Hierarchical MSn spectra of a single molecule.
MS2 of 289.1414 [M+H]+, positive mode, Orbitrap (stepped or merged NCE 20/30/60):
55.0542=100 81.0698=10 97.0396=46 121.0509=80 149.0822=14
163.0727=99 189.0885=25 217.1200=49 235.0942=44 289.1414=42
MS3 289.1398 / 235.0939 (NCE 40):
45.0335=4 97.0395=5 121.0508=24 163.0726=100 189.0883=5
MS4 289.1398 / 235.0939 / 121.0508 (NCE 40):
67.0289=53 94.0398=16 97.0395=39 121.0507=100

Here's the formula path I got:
C13H17N6O2+, minus C4H6 gives C9H11N6O2+, minus C4H6N2O2 gives C5H5N4+
Formula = C13H16N6O2
Smiles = CC(OCC1CC1)C(=O)Nc1ncnn1-c1ncccn1
